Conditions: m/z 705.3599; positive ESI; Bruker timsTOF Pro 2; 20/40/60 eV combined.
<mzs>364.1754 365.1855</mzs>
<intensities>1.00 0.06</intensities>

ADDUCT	[2M+Na]+
NEUTRAL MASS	341.1852
FORMULA	C18H23N5O2
